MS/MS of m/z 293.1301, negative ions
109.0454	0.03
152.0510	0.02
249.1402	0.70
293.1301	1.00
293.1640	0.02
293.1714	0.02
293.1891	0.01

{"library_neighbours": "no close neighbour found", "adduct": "[M-H]-", "formula": "C15H19FN2O3", "neutral_losses": "CO2 (carbon dioxide) to 249.1402", "rdbe": "7", "smiles": "Cc1cc(C(=O)N2CCCN(CC(=O)O)CC2)ccc1F", "name": "2-[4-(4-fluoro-3-methylbenzoyl)-1,4-diazepan-1-yl]acetic acid", "instrument": "Orbitrap ID-X", "collision_energy": "20% (normalized)"}
